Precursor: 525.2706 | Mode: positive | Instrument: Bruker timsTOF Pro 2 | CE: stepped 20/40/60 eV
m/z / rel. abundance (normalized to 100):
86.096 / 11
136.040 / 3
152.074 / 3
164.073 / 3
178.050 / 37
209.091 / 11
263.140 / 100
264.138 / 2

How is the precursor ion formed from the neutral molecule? [2M+H]+. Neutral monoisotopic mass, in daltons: 262.1317. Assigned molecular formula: C14H18N2O3. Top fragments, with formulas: 263.140 C14H19N2O3+, 178.050 C9H8NO3+, 86.096 C5H12N+. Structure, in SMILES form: CC(=O)Nc1ccc(O)c(C(=O)N(C)CC2CC2)c1.
